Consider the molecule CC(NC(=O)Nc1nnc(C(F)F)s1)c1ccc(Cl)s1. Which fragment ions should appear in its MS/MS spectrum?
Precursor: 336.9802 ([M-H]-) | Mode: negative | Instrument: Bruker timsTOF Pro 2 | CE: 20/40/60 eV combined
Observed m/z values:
149.994: 100.0
336.981: 24.2
129.988: 7.3
124.022: 2.6
72.988: 2.3
